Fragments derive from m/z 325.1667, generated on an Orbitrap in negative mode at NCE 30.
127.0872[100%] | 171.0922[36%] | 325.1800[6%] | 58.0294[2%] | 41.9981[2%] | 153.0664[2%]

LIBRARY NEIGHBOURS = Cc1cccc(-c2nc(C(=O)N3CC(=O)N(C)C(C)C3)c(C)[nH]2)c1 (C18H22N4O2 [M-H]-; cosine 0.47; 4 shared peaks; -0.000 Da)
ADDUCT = [M-H]-
FORMULA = C18H22N4O2
PRECURSOR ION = C18H21N4O2-
GROUPS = amide, urea, benzene ring, pyridine, piperidine
SMILES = CCc1cc(NC(=O)N2CCCC(C(N)=O)C2)c2ccccc2n1
NAME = N1-(2-ethylquinolin-4-yl)piperidine-1,3-dicarboxamide
